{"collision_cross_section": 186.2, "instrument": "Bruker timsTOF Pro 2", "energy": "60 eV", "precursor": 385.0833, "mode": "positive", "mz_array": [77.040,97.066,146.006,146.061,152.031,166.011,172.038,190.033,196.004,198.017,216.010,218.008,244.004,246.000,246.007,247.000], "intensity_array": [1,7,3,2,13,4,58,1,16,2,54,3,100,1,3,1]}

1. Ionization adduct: [M+H-NH3]+
2. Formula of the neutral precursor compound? C17H18F3N3O3S
3. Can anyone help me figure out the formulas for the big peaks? 246.007 C9H5F3N2OS+, 244.004 C10H5F3NOS+, 97.066 C6H9O+
4. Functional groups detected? amide; pyridine; thiophene; trifluoromethyl
5. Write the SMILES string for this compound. NC(=O)C1(CNC(=O)c2sc3nc(C(F)(F)F)ccc3c2C)CCOCC1
